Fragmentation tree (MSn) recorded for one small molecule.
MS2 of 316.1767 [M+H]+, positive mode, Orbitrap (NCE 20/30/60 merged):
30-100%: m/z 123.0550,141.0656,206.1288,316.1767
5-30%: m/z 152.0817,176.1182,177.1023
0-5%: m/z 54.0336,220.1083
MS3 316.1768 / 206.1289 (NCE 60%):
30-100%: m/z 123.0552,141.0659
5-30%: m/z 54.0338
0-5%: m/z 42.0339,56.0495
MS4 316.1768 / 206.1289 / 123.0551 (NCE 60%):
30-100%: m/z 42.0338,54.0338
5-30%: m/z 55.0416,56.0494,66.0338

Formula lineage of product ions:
C16H22N5O2+, minus C5H6N2O gives C11H16N3O+, minus C5H9N gives C6H7N2O+
formula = C16H21N5O2
name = 3-{[1-(1,3-dimethyl-1H-pyrazole-5-carbonyl)pyrrolidin-3-yl]methoxy}-6-methylpyridazine
smiles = Cc1ccc(OCC2CCN(C(=O)c3cc(C)nn3C)C2)nn1
